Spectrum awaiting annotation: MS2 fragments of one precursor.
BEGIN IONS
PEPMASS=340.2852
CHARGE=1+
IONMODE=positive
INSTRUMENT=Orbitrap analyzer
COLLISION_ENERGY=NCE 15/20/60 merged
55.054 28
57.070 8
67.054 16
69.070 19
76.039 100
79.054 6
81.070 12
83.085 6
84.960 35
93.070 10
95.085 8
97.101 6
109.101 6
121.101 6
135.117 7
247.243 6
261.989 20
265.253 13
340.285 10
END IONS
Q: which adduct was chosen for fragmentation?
[M+H]+
Deduce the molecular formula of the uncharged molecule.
C20H37NO3
Structure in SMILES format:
CCCCCCCCC=CCCCCCCCC(=O)NCC(=O)O
Name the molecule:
N-oleoylglycine
Reported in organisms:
Homo sapiens
